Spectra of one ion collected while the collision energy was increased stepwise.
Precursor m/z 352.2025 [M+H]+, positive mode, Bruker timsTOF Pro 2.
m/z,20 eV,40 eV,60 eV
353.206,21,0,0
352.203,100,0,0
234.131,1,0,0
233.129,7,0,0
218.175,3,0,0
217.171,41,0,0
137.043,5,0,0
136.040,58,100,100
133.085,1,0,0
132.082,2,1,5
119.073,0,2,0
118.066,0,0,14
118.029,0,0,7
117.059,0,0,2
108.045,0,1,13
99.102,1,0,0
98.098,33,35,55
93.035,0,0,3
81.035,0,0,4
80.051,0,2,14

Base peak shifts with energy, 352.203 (C21H26N3O2+) first, then 136.040 (C7H6NO2+) at the top of the ramp.
Fragment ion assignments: 217.171 C14H21N2+; 136.040 C7H6NO2+; 118.066 C8H8N+; 108.045 C6H6NO+; 98.098 C6H12N+; 80.051 C5H6N+. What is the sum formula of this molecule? C21H25N3O2. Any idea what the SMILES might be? Cc1cc(=O)[nH]cc1C(=O)N1CCC(CN2CCc3ccccc32)CC1.
